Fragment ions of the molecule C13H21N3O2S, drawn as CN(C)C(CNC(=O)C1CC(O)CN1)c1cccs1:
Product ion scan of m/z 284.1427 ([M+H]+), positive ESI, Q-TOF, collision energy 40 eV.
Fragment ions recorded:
# S [>30%]
86.0607 [C4H8NO+]
# M [5-30%]
68.0502 [C4H6N+], 126.0377 [C6H8NS+]
